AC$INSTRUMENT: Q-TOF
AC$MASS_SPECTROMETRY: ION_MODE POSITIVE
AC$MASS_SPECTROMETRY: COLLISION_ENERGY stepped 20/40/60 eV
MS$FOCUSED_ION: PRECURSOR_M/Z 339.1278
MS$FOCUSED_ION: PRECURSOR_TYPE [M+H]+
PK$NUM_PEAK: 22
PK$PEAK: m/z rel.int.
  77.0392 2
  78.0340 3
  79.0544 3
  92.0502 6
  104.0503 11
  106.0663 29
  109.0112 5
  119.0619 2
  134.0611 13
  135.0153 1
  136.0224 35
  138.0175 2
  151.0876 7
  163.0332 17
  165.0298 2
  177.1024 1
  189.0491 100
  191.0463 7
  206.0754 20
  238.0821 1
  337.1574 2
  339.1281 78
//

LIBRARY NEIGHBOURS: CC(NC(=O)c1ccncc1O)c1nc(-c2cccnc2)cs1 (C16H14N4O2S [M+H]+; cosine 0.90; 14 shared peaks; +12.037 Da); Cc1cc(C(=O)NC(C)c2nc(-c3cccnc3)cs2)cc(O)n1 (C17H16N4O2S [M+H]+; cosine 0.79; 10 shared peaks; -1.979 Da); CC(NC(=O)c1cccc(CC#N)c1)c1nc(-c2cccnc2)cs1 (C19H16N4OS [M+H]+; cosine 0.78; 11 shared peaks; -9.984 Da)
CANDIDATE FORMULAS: C14H21ClF2N2O3 (-1.0 ppm), C18H18N4OS (+1.2 ppm), C10H19FN6O4S (+9.7 ppm); 71 CHNOPSFCl formulas within 10 ppm
FORMULA: C18H18N4OS
GROUPS: amide, pyridine, thiazole
SMILES: c1sc(C(C)NC(=O)CCc2cccnc2)nc1-c1ccncc1
NAME: 3-(pyridin-3-yl)-N-{1-[4-(pyridin-4-yl)-1,3-thiazol-2-yl]ethyl}propanamide
